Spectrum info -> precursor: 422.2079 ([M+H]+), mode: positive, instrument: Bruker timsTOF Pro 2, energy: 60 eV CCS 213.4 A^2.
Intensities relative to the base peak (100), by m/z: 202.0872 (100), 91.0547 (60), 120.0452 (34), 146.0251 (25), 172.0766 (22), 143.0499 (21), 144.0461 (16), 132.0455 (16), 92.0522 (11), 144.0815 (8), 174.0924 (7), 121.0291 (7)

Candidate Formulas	C24H27N3O4 (+1.1 ppm), C20H31F3NO3P (+3.0 ppm), C19H28ClN7O2 (+3.1 ppm); 111 CHNOPSFCl formulas within 10 ppm
Formula	C24H27N3O4
Fragments	202.0872 C12H12NO2+; 120.0452 C7H6NO+; 91.0547 C7H7+
Diagnostic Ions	91.0547 = benzyl/tropylium
Smiles	CC(C)c1noc(-c2ccc(NC(=O)C3(OCc4ccccc4)CCOCC3)cc2)n1
